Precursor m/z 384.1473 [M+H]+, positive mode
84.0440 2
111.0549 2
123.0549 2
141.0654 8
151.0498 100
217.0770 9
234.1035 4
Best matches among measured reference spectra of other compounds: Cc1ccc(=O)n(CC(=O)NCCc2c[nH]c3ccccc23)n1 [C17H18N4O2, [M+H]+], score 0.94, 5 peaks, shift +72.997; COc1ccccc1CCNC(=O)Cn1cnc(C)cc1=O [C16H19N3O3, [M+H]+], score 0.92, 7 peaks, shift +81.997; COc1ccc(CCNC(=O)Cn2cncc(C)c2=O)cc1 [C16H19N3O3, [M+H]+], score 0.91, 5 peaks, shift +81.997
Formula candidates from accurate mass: C18H26Cl2F3N (+1.5 ppm), C19H18FN5O3 (+1.7 ppm), C15H26FNO7S (-3.6 ppm), C11H22F5N5O2S (-3.7 ppm), C15H22F4N3O2P (+3.8 ppm); 49 CHNOPSFCl formulas within 5 ppm
What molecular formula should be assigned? C19H18FN5O3
Assigned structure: Cc1cc(=O)n(CC(=O)NCCn2nc(-c3ccc(F)cc3)ccc2=O)cn1
Which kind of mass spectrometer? Orbitrap ID-X
CE: 30% (normalized)
